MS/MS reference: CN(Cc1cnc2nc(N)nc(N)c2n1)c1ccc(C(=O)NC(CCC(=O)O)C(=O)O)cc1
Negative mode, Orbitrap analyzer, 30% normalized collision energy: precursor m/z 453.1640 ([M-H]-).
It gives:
w [0-5%]: 173.0574, 175.0731, 391.1622 [C19H19N8O2-], 435.1515 [C20H19N8O4-] | m [5-30%]: 128.0349 [C5H6NO3-], 174.0654 [C7H6N6-], 234.1001, 323.1612, 367.1508, 409.1728 [C19H21N8O3-], 453.1620 [C20H21N8O5-] | s [30-100%]: 324.1202
